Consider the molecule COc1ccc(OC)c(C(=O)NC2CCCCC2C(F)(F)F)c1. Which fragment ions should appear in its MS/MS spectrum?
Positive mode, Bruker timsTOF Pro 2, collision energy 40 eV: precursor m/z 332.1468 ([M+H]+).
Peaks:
mass/charge: 77.0387,107.0494,109.0651,122.0364,150.0319,165.0553
INTENSITY: 6,10,5,7,7,100
CCS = 170.6
